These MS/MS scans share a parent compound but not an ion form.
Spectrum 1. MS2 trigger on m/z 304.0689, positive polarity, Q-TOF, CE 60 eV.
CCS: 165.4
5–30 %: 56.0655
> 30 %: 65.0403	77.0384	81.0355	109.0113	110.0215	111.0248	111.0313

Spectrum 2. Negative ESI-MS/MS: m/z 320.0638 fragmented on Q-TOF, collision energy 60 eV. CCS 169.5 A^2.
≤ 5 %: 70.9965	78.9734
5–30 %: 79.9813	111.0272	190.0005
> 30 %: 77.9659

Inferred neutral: 321.0722 from 304.0689 as [M+H-H2O]+, 321.0711 from 320.0638 as [M-H]-
- Write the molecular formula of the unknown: C12H19NO5S2
- Which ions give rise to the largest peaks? from the [M+H-H2O]+ precursor, 111.0248 C6H7S+; 109.0113 C6H5S+
- Deduced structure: COCC(C)(CC(=O)O)NS(=O)(=O)c1sc(C)cc1C
